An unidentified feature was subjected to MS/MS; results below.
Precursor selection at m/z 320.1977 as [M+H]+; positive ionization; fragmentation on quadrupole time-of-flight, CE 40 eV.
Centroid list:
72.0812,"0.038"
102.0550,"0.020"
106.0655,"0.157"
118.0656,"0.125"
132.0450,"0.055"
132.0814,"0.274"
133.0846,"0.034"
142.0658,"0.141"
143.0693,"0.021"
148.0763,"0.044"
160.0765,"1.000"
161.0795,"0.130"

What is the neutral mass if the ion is [M+H]+? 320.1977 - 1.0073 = 319.1904 Da.
Formula: C17H25N3O3, +2.6 ppm, RDBE 7 (one of 17 candidates at 10 ppm).
Fragment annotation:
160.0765 C10H10NO+, loss of C7H16N2O2
142.0658 C10H8N+, loss of C7H18N2O3
132.0814 C9H10N+, loss of C8H16N2O3
118.0656 C8H8N+, loss of C9H18N2O3
106.0655 C7H8N+, loss of C10H18N2O3
Substructures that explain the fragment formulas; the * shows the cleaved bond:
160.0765 *CCC(=O)Nc1ccccc1C*
106.0655 *Cc1ccccc1N*
Output: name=ethyl N-[2-({2-[(pyrrolidin-1-yl)methyl]phenyl}carbamoyl)ethyl]carbamate; formula=C17H25N3O3; smiles=N(C(=O)CCNC(=O)OCC)c1ccccc1CN1CCCC1
